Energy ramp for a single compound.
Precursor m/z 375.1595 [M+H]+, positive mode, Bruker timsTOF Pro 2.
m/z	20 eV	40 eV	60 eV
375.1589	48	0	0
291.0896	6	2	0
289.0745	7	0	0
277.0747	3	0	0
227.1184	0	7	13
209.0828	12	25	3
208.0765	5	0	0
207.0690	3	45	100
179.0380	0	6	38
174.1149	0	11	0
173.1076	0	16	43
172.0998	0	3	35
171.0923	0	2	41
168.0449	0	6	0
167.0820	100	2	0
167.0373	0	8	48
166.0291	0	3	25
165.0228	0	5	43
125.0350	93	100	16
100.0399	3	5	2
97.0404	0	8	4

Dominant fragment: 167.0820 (C8H11N2O2+) at low energy, 207.0690 (C11H12ClN2+) at high energy.
1. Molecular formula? C19H23ClN4O2
2. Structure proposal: CC(C)c1noc(CCC(=O)N2CCN(C3CC3)c3ccc(Cl)cc32)n1
